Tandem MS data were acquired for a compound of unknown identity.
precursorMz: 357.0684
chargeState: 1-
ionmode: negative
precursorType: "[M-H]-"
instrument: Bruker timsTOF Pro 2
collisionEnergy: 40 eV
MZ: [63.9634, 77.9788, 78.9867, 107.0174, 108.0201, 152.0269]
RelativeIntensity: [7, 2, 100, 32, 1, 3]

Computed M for [M-H]-: 357.0684 + 1.0073 = 358.0757
Against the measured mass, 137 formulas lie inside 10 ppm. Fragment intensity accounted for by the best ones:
C10H16F2N4O6S -0.5 ppm, 100%
C15H19ClN2O4S +0.8 ppm, 100%
C14H19N2O5PS +1.2 ppm, 100%
C12H21F2N2O2PS2 +1.9 ppm, 100%
C13H15FN4O5S +2.7 ppm, 100%
Both C15H19ClN2O4S and C10H16F2N4O6S annotate the same product ions, yet the formula is C15H19ClN2O4S (+0.8 ppm, RDBE 7).
MS2 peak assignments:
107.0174 C3H7O2S-, loss of C12H11ClN2O2
78.9867 CH3O2S-, loss of C14H15ClN2O2
63.9634 O2S-, loss of C15H18ClN2O2
Fragment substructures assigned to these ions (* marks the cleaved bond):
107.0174 *CS(=O)(=O)CC
The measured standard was N-[1-(2-chlorophenyl)-2-oxopiperidin-3-yl]-2-(ethanesulfonyl)acetamide (C15H19ClN2O4S), SMILES CCS(=O)(=O)CC(=O)NC1CCCN(c2ccccc2Cl)C1=O.
